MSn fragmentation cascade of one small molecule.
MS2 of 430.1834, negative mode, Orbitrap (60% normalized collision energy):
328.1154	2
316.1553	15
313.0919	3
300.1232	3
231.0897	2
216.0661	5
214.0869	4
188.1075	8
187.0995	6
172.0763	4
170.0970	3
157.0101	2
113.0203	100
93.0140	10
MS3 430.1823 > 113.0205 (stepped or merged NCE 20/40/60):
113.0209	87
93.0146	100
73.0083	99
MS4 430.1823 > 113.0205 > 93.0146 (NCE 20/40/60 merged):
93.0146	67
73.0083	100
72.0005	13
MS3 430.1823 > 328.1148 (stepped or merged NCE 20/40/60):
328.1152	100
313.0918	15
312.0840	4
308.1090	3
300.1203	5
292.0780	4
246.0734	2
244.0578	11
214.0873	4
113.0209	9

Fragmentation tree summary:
C24H26F2NO4- -(C18H23NO4)-> C6H3F2- -(FH)-> C6H2F-
Which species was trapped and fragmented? [M-H]-
Formula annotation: C24H27F2NO4
Annotated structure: CC1=C(C(=O)OCC2CCCO2)C(c2ccc(F)c(F)c2)C2=C(CC(C)(C)CC2=O)N1
